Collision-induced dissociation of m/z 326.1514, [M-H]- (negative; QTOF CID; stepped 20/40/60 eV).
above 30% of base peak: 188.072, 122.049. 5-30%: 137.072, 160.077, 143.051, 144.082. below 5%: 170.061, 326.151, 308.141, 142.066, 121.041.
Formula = C18H21N3O3
Groups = alcohol; methoxy; urea; benzene ring; pyridine
Smiles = COc1ccc(NC(=O)NC2c3ccccc3CCC2O)c(C)n1
